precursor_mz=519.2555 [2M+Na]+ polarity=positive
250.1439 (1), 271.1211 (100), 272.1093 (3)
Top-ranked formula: C14H17FN2O
Instrument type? Bruker timsTOF Pro 2
Collision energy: 40 eV
CCS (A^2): 237.1
